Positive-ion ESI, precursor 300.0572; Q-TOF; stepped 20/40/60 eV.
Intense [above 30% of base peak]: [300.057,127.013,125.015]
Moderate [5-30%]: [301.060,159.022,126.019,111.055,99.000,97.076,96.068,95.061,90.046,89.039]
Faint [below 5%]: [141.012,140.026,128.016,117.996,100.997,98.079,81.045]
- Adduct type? [M+H]+
- Formula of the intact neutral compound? C12H14ClN3O2S
- For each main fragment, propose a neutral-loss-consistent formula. 125.015 C7H6Cl+, 97.076 C5H9N2+, 89.039 C7H5+
- Diagnostic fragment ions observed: 125.015 = chlorobenzyl
- Please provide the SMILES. Cc1nn(C)cc1S(=O)(=O)NCc1ccccc1Cl
